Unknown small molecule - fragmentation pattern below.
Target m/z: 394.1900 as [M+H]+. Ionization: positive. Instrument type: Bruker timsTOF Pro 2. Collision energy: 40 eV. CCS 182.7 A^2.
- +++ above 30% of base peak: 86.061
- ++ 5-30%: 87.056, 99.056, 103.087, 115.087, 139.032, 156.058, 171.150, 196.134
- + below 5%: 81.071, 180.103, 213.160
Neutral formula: C20H28ClN3O3
Structure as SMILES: CC(=O)N1CCN(C(=O)NCCc2cccc(Cl)c2)CCC12CCOCC2
Known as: 7-acetyl-N-[2-(3-chlorophenyl)ethyl]-3-oxa-7,10-diazaspiro[5.6]dodecane-10-carboxamide
